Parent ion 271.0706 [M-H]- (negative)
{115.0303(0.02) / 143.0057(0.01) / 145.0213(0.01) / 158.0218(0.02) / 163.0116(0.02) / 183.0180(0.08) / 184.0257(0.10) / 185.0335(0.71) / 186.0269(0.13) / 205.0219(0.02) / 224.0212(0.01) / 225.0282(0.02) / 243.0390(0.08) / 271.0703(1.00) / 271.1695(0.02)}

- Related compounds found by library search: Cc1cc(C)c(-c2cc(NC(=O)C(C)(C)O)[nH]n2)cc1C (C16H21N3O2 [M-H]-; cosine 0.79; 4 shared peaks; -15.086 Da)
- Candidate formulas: C12H11F3N2O2 (+2.3 ppm), C8H13N6O3P (-2.9 ppm), C9H18ClFN2O2S (+6.3 ppm), C9H20O5S2 (+9.8 ppm); 31 CHNOPSFCl formulas within 10 ppm
- What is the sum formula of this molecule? C12H11F3N2O2
- Which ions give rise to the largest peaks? 243.0390 C10H6F3N2O2-, 185.0335 C8H4F3N2-, 184.0257 C8H3F3N2-, 183.0180 C8H2F3N2-
- Losses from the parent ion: C2H4 (ethylene) to 243.0390
- Connectivity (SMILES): CCOCC(=O)Nc1ccc(C#N)c(C(F)(F)F)c1
- Which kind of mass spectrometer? Bruker timsTOF Pro 2
- Energy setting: 20/40/60 eV combined
- CCS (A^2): 155.5
